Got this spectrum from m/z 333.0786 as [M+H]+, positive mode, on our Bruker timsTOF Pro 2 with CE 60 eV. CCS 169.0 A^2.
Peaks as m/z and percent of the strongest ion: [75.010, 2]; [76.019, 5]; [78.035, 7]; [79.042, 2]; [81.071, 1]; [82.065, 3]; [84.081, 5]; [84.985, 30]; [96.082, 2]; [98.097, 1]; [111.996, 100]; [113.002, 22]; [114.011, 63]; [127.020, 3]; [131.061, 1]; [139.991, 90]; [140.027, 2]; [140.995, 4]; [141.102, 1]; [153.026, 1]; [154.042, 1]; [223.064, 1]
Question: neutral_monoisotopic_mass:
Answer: 332.0710
Question: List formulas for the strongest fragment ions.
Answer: 139.991 C4H2N3OS+, 114.011 C3H4N3S+, 111.996 C3H2N3S+, 84.081 C5H10N+, 78.035 C5H4N+, 76.019 C5H2N+
Question: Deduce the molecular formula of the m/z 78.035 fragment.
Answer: C5H4N+
Question: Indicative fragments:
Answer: 84.081 = tetrahydropyridinium (piperidine type)
Question: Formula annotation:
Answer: C12H17ClN4O3S
Question: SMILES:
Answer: NS(=O)(=O)NCC1CCCN(C(=O)c2ccncc2Cl)C1
Question: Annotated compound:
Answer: N-{[1-(3-chloropyridine-4-carbonyl)piperidin-3-yl]methyl}aminosulfonamide
